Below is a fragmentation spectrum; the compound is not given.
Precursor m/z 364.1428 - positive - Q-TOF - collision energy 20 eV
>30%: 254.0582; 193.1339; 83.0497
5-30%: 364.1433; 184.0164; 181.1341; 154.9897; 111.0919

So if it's [M+H]+, the molecule itself is 364.1428 - 1.0073 = 363.1355 Da.
Accurate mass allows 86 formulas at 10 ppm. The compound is C18H22ClN3O3 (+1.5 ppm, 9 rings plus double bonds).
Peak-by-peak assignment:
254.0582 C12H13ClNO3+, loss of C6H10N2
193.1339 C11H17N2O+, loss of C7H6ClNO2
184.0164 C8H7ClNO2+, loss of C10H16N2O
181.1341 C10H17N2O+, loss of C8H6ClNO2
154.9897 C7H4ClO2+, loss of C11H19N3O
111.0919 C6H11N2+, loss of C12H12ClNO3
83.0497 C5H7O+, loss of C13H16ClN3O2
The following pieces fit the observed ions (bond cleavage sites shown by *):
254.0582 *C1OCCC1CNC(=O)c1cc(O)ccc1Cl
193.1339 *CC1CCOC1c1c(C)nn(C)c1C
184.0164 *CNC(=O)c1cc(O)ccc1Cl
181.1341 *C1CCOC1c1c(C)nn(C)c1C
Match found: C18H22ClN3O3 / Cc1nn(C)c(C)c1C1OCCC1CNC(=O)c1cc(O)ccc1Cl
